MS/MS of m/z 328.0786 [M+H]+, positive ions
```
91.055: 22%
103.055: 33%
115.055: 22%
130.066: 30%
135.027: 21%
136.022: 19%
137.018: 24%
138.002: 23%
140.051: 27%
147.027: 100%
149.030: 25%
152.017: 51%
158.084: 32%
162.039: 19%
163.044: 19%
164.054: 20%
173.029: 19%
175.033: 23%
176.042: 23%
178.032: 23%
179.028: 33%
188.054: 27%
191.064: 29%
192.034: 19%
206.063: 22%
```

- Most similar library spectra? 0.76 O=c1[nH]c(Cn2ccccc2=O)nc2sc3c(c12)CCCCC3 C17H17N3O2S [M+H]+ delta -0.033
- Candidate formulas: C13H17N3O3S2 (+0.6 ppm), C11H19FNO5PS (+2.3 ppm), C10H18FN3O4S2 (-2.9 ppm), C11H14N5O5P (-5.9 ppm), C13H20ClF2NS2 (+6.0 ppm); 75 CHNOPSFCl formulas within 10 ppm
- What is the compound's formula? C13H17N3O3S2
- For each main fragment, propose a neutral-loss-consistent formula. 191.064 C10H11N2S+; 179.028 C8H7N2OS+; 176.042 C9H8N2S+; 175.033 C9H7N2S+; 137.018 C6H5N2S+
- RDBE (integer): 7
- Resolved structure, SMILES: n1c(CS(=O)(=O)NC)[nH]c(=O)c2c3c(sc12)CCCCC3
- MS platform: Bruker timsTOF Pro 2
- CE: 60 eV
- CCS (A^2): 173.2
